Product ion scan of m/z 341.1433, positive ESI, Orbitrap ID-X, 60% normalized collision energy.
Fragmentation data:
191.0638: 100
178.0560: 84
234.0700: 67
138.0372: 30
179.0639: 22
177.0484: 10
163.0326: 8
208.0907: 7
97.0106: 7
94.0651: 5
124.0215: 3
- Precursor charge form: [M+H]+
- Molecular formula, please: C18H20N4OS
- Structural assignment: Cc1ccccc1NC(=O)NCCc1nc(-c2cccs2)cn1C
